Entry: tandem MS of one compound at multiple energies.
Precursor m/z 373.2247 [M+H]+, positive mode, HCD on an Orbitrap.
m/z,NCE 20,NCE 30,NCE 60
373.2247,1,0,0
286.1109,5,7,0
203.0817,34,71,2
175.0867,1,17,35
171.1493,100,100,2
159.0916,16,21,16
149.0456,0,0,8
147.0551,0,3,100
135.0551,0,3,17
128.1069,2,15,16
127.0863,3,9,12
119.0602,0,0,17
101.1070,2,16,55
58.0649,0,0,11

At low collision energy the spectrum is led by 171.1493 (C9H19N2O+); at high energy, 147.0551 (C8H7N2O+) takes over.
fragments: 203.0817 C11H11N2O2+; 175.0867 C10H11N2O+; 171.1493 C9H19N2O+; 159.0916 C10H11N2+; 147.0551 C8H7N2O+; 135.0551 C7H7N2O+; 128.1069 C7H14NO+; 127.0863 C6H11N2O+
formula: C20H28N4O3
smiles: CC(C)C(=O)N1CCCN(C(=O)Nc2ccccc2N2CCCC2=O)CC1
